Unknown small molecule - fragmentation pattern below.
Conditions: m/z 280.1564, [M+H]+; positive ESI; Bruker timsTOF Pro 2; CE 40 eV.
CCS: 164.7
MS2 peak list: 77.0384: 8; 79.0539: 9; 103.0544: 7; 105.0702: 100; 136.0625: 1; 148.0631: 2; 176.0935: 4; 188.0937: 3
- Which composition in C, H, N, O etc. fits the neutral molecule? C16H17N5
- Translate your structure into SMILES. Cc1ccccc1CNc1ncnc2c1ncn2C1CC1
- Proposed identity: 9-cyclopropyl-N-[(2-methylphenyl)methyl]-9H-purin-6-amine
